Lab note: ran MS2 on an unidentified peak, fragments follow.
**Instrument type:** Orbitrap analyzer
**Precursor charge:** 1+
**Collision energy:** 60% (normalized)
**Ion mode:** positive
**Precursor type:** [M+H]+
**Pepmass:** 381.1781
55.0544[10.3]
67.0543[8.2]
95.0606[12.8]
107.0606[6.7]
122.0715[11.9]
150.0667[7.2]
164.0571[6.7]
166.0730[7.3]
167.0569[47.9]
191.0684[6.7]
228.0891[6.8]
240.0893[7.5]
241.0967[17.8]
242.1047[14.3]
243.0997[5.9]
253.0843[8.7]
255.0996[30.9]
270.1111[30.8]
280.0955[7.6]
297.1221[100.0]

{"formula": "C18H20N8O2", "smiles": "n1cc2c(nc1Nc1cn3ncnc3cc1C)n(C1CCOCC1)c(=O)n2C"}
